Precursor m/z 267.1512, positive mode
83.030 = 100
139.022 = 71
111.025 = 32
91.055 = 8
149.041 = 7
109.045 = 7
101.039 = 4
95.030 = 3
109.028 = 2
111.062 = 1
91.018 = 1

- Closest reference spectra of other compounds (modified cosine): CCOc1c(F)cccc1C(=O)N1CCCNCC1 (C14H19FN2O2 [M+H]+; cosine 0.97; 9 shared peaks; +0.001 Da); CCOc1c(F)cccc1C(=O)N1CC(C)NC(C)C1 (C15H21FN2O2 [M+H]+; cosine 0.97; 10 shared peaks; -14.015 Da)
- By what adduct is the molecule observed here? [M+H]+
- Possible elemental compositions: C7H19FN8S (+0.7 ppm), C12H24FO3P (-3.0 ppm), C14H19FN2O2 (+3.3 ppm), C13H24ClFO2 (-3.6 ppm), C9H20ClFN6 (+6.5 ppm); 12 CHNOPSFCl formulas within 10 ppm
- Anyone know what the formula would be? C14H19FN2O2
- Peak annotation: 149.041 C9H6FO+; 111.025 C6H4FO+; 109.045 C7H6F+; 83.030 C5H4F+
- Which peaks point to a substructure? 109.045 = fluorobenzyl
- Tentative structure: CCOc1c(F)cccc1C(=O)N1CCC(CN)C1
- Name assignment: 1-[1-(2-ethoxy-3-fluorobenzoyl)pyrrolidin-3-yl]methanamine
- Instrument: Bruker timsTOF Pro 2
- Collision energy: 60 eV
- CCS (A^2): 157.6
